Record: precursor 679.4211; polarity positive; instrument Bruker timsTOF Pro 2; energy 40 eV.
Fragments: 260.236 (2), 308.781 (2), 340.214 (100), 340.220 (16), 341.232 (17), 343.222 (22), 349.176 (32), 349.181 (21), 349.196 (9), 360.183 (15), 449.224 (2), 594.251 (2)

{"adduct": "[2M+H]+", "neutral_mass": "339.2059", "formula": "C19H25N5O", "precursor_ion": "C38H51N10O2+", "fragments": "340.214 C19H26N5O+"}
